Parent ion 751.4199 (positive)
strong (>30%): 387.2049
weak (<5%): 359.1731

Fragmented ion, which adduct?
[2M+Na]+
Neutral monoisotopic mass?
364.2151
Elemental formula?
C23H28N2O2
Does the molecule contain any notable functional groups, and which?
amide; benzene ring
SMILES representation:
Cc1cccc(C2(C(=O)NCC(=O)Nc3c(C)cc(C)cc3C)CCC2)c1
Which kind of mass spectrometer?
Bruker timsTOF Pro 2
CE:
stepped 20/40/60 eV
CCS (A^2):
279.5
